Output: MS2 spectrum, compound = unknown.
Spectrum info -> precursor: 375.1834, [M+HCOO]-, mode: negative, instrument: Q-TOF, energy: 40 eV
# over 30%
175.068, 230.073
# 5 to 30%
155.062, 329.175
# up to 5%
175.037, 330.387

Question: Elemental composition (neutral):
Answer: C18H23FN4O
Question: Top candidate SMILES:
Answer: Cc1nccn1-c1ccc(CNC(=O)N2CCCC(C)C2)cc1F
